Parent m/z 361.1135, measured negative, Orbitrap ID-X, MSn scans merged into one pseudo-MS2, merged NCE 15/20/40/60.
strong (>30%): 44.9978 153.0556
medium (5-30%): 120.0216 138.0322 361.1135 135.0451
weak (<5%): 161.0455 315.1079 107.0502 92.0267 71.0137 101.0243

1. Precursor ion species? [M+HCOO]-
2. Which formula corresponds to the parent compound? C14H20O8
3. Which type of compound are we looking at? Organic oxygen compounds > Organooxygen compounds > Carbohydrates and carbohydrate conjugates
4. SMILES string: COc1cc(CO)ccc1OC1OC(CO)C(O)C(O)C1O
5. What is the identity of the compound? vanilloloside
